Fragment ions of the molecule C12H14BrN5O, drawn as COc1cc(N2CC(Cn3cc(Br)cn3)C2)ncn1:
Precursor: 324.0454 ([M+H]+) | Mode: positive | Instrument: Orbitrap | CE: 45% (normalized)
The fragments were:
s (above 30% of base peak)	137.0705,138.0657,178.0971,198.9862
m (5-30%)	119.0599,120.0678,158.9549,324.0454
w (below 5%)	44.0493,67.0538,70.0648,71.0600,93.0568,97.0392,126.0657,150.0657,163.0736,184.9704,216.0125
